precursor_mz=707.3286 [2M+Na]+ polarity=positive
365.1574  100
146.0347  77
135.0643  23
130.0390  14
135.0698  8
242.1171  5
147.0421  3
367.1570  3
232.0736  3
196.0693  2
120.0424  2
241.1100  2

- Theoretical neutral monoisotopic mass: 342.1692
- Determine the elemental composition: C18H22N4O3
- Functional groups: amide; methoxy; benzene ring; piperazine
- Top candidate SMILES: COc1ccc(OC(C)C(=O)N2CCN(c3cnccn3)CC2)cc1
- Which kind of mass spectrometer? Bruker timsTOF Pro 2
- CE: 60 eV
- CCS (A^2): 270.5
